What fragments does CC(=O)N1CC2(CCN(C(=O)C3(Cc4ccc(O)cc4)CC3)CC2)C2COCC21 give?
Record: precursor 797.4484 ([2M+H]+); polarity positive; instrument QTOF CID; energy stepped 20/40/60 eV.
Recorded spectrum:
mz <- c(399.229, 251.139, 175.076)
rel <- c(1.00, 0.09, 0.05)
ann <- c("C23H31N2O4+", "C13H19N2O3+", "C11H11O2+")
Ion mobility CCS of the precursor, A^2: 273.7
